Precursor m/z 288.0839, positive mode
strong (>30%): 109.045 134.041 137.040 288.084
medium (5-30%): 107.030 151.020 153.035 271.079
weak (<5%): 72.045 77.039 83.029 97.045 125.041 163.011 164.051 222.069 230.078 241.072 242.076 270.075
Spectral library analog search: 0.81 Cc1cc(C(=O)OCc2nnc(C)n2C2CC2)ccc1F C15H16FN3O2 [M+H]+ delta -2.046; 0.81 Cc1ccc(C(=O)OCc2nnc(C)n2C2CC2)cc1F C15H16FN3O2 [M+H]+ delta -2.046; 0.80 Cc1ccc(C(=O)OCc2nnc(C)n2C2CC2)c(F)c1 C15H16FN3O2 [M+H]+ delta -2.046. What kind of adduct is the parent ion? [M+H-H2O]+. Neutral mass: 305.0863. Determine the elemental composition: C16H13F2NO3. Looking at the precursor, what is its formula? C16H12F2NO2+. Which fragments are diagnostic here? 109.045 = fluorobenzyl. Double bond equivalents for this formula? 10. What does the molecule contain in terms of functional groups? alcohol, nitrile, benzene ring, aryl fluoride. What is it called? 5-fluoro-2-{[4-fluoro-2,6-bis(hydroxymethyl)phenoxy]methyl}benzonitrile. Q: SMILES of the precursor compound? N#Cc1cc(F)ccc1COc1c(CO)cc(F)cc1CO. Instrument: Bruker timsTOF Pro 2. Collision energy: 40 eV. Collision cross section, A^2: 159.1.
